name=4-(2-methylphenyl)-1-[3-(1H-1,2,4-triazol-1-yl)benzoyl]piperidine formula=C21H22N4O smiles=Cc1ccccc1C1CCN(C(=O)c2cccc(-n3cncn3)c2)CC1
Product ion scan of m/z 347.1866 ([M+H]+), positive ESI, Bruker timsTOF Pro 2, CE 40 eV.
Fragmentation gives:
+++ 30-100%: m/z 172.0514 [C9H6N3O+]
++ 5-30%: m/z 145.0404,347.1863 [C21H23N4O+],144.0563 [C8H6N3+],320.1764,117.0452
+ 0-5%: m/z 105.0700 [C8H9+],90.0342 [C6H4N+],174.0637,159.1178 [C12H15+]
CCS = 192.7
